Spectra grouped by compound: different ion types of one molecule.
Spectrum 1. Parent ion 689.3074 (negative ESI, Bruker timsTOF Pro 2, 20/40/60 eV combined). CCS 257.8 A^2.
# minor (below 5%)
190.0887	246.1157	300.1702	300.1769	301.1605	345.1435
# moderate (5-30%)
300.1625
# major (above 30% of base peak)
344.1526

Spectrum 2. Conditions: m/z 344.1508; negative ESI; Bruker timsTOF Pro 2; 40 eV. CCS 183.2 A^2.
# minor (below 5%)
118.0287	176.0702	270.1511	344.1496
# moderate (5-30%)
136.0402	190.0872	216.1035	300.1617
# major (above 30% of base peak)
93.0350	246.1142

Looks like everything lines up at 345.1573 from 689.3074 as [2M-H]-; 345.1581 from 344.1508 as [M-H]- neutral.
{"formula": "C19H23NO5", "fragments": "from the [M-H]- precursor, 246.1142 C14H16NO3-; 216.1035 C13H14NO2-; 190.0872 C11H12NO2-; 136.0402 C7H6NO2-; 93.0350 C6H5O-", "smiles": "O=C(c1ccccc1OCC1CC1)N1CC2COCCC2(C(=O)O)C1", "name": "(3aS,7aS)-2-[2-(cyclopropylmethoxy)benzoyl]-octahydropyrano[3,4-c]pyrrole-7a-carboxylic acid"}
